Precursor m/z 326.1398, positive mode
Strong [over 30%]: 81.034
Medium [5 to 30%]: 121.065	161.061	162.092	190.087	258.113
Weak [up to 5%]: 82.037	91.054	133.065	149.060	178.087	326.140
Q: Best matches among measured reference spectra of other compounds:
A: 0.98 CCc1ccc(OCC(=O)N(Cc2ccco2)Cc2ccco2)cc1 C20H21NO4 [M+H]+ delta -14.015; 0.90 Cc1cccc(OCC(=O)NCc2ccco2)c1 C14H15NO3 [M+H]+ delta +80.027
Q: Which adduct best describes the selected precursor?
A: [M+H]+
Q: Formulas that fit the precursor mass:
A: C19H19NO4 (+3.4 ppm), C9H17F6N5O (-3.7 ppm), C11H20F5NO4 (+3.9 ppm), C14H28ClNOS2 (+7.5 ppm), C9H21Cl2N9 (+8.7 ppm); 42 CHNOPSFCl formulas within 10 ppm
Q: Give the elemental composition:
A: C19H19NO4
Q: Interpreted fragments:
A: 258.113 C15H16NO3+; 190.087 C11H12NO2+; 162.092 C10H12NO+; 161.061 C10H9O2+; 149.060 C9H9O2+; 121.065 C8H9O+; 91.054 C7H7+; 81.034 C5H5O+
Q: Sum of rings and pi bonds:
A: 11
Q: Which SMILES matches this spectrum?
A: Cc1ccc(OCC(=O)N(Cc2ccco2)Cc2ccco2)cc1
Q: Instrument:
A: Bruker timsTOF Pro 2
Q: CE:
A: stepped 20/40/60 eV
Q: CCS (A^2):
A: 178.6
